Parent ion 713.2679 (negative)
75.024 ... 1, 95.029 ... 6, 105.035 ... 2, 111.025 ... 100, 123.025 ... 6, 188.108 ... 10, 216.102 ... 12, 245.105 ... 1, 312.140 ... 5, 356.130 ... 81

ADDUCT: [2M-H]-
FORMULA: C20H20FNO4
GROUPS: carboxylic acid, amide, benzene ring, piperidine, aryl fluoride
SMILES: O=C(O)C1CCCCN1C(=O)c1cccc(COc2cccc(F)c2)c1
INSTRUMENT: Bruker timsTOF Pro 2
COLLISION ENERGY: 60 eV
CCS: 259.7
